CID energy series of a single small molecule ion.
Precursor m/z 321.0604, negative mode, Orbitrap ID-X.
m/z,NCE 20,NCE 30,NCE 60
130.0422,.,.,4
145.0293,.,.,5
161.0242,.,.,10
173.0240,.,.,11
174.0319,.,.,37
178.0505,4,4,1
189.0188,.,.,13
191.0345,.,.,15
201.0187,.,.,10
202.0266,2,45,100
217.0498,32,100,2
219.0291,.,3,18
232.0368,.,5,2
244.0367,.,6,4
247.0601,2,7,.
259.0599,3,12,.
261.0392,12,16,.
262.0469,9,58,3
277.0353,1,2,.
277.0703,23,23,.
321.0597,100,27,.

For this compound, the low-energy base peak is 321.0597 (C15H13O8-) and the high-energy base peak is 202.0266 (C11H6O4-).
{"adduct": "[M-H]-", "formula": "C15H14O8", "smiles": "O=c1c2c(oc3cc(O)c(O)c(C(=O)OC)c13)CC(C)(O)OC2", "name": "methyl 3,7,8-trihydroxy-3-methyl-10-oxo-1,4-dihydropyrano[4,3-b]chromene-9-carboxylate"}
